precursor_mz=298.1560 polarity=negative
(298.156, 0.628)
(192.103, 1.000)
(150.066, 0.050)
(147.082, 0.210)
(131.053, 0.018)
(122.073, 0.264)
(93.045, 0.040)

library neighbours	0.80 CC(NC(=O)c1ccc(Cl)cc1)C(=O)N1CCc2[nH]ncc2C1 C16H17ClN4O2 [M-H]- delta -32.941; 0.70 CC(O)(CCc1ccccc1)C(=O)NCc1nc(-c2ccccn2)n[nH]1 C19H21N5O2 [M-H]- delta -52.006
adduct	[M-H]-
formula	C17H21N3O2
fragments	192.103 C11H14NO2-; 150.066 C7H8N3O-; 147.082 C10H11O-; 122.073 C6H8N3-; 93.045 C5H5N2-
rdbe	9
smiles	CC(O)(CCc1ccccc1)C(=O)N1CCc2[nH]ncc2C1
instrument	Bruker timsTOF Pro 2
collision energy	20 eV
ccs	171.5
